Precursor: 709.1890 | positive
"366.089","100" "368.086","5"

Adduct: [2M+Na]+
Formula: C17H17N3O3S
Instrument: Bruker timsTOF Pro 2
Collision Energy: stepped 20/40/60 eV
Ccs: 249.9
